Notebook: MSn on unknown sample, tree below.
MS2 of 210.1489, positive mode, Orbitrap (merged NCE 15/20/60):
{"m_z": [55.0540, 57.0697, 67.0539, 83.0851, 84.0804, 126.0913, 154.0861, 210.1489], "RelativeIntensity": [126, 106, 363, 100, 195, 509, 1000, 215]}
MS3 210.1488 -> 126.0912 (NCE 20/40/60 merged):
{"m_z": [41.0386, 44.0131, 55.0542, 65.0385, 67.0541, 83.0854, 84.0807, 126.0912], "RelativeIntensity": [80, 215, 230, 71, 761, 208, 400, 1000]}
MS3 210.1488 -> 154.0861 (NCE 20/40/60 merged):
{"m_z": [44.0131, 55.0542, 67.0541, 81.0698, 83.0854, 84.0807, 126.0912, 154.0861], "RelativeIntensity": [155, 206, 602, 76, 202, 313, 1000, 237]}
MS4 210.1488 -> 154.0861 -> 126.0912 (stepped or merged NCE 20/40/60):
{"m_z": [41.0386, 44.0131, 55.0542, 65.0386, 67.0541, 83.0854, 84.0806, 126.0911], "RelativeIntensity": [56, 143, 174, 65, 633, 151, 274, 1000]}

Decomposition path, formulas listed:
C12H20NO2+ -(C5H8O)-> C7H12NO+
C12H20NO2+ -(C4H8)-> C8H12NO2+ -(CO)-> C7H12NO+
Adduct	[M+H-H2O]+
Formula	C12H21NO3
Smiles	CC(C)(C)NC(=O)CC1(C(=O)O)CCCC1
